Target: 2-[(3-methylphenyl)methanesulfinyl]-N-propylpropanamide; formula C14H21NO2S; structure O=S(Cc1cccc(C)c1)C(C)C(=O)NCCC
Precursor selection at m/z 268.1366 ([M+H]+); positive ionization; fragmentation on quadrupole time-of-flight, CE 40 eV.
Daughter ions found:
77.0396	8	C6H5+
79.0554	10	C6H7+
103.0550	9	C8H7+
105.0705	100	C8H9+
CCS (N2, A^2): 159.1
